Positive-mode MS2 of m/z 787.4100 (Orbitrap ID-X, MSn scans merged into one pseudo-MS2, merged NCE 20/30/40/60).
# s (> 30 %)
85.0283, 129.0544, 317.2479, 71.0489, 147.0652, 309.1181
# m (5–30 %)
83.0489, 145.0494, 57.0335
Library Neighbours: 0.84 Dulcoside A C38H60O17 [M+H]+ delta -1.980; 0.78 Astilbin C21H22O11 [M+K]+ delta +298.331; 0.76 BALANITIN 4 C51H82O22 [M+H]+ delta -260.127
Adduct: [M+H]+
Formula: C39H62O16
Fragments: 317.2479 C21H33O2+; 129.0544 C6H9O3+; 85.0283 C4H5O2+
Class: Lipids and lipid-like molecules > Steroids and steroid derivatives > Steroidal glycosides
Smiles: CC(=O)C1=CCC2C3CCC4CC(OC5OC(CO)C(OC6OC(C)C(O)C(O)C6O)C(O)C5OC5OC(CO)C(O)C(O)C5O)CCC4(C)C3CCC12C
